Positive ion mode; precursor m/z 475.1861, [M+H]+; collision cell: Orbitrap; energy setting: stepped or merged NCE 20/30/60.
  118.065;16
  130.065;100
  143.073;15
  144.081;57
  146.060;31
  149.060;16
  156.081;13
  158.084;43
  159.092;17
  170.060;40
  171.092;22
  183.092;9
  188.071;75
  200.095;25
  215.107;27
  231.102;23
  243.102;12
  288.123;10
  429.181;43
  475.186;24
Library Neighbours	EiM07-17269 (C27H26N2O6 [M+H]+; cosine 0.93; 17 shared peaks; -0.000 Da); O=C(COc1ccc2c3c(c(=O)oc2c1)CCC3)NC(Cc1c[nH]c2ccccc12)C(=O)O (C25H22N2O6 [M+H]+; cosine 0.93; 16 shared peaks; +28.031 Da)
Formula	C27H26N2O6
Fragments	429.181 C26H25N2O4+; 188.071 C11H10NO2+; 158.084 C10H10N2+; 144.081 C10H10N+; 130.065 C9H8N+
Class	Organic acids and derivatives / Carboxylic acids and derivatives
Smiles	Cc1c(OCC(=O)NC(Cc2c[nH]c3ccccc23)C(=O)O)ccc2c3c(c(=O)oc12)CCCC3
Name	EiM07-17243
